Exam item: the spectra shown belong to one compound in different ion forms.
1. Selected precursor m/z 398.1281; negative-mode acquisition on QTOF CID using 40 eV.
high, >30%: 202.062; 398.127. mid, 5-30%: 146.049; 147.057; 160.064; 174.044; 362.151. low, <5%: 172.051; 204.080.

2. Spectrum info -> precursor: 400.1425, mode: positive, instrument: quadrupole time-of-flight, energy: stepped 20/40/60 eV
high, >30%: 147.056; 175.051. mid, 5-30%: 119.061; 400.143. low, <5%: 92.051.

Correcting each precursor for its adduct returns 399.1354 from 398.1281 as [M-H]-, 399.1352 from 400.1425 as [M+H]+.
Question: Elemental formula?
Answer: C21H22ClN3O3
Question: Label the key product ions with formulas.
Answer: from the [M+H]+ precursor, 175.051 C9H7N2O2+; 147.056 C8H7N2O+; 119.061 C7H7N2+
Question: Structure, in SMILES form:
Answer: Cn1c(=O)[nH]c2ccc(C(=O)NCC3(c4ccccc4Cl)CCOCC3)cc21
